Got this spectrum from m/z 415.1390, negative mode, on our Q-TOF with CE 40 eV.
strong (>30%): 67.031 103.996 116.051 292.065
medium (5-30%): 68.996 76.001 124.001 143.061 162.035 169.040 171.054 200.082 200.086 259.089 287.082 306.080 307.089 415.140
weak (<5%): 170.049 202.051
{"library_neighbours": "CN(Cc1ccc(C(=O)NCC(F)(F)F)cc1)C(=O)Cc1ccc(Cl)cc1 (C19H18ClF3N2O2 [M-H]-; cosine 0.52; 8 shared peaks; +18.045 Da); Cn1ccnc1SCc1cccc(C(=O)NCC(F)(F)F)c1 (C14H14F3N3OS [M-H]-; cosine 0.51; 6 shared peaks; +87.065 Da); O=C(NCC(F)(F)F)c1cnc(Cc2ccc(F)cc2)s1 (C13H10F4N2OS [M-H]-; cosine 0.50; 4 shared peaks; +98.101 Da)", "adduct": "[M-H]-", "formula": "C21H19F3N4O2", "precursor_ion": "C21H18F3N4O2-", "name": "N-methyl-2-(1H-pyrazol-1-yl)-N-({4-[(2,2,2-trifluoroethyl)carbamoyl]phenyl}methyl)benzamide", "smiles": "CN(Cc1ccc(C(=O)NCC(F)(F)F)cc1)C(=O)c1ccccc1-n1cccn1"}
